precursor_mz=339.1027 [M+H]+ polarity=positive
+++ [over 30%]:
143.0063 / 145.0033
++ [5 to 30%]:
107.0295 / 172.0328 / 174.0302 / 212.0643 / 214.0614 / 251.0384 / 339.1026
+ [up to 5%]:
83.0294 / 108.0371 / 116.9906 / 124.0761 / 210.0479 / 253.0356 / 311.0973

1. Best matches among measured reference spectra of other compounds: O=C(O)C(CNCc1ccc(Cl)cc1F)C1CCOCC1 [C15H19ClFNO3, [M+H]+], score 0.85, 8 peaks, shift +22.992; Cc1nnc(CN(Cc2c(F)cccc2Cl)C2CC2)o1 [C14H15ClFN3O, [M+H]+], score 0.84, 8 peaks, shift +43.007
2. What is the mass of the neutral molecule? 338.0946
3. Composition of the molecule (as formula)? C15H16ClFN4O2
4. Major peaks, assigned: 212.0643 C11H12ClFN+, 172.0328 C8H8ClFN+, 143.0063 C7H5ClF+, 108.0371 C7H5F+, 107.0295 C7H4F+
5. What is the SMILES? COC(=O)c1cn(C2CCN(Cc3cc(F)ccc3Cl)C2)nn1
6. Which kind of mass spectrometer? Bruker timsTOF Pro 2
7. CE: 20/40/60 eV combined
8. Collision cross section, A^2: 179.1
